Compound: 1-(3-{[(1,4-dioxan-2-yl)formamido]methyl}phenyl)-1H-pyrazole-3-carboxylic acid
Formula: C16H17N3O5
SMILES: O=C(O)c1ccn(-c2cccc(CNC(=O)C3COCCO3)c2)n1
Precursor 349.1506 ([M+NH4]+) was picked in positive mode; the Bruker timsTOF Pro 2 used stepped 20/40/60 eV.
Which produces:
low (0-5%): [89.0388 [C7H5+] / 103.0547 / 157.0749 [C10H9N2+] / 211.0869 [C13H11N2O+] / 315.1221 [C16H17N3O4+]]
mid (5-30%): [130.0649 [C9H8N+] / 155.0606 [C10H7N2+] / 200.0813 [C11H10N3O+] / 201.0665 [C11H9N2O2+]]
high (30-100%): [185.0715 [C11H9N2O+] / 314.1142 [C16H16N3O4+] / 332.1244 [C16H18N3O5+]]
CCS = 256.3
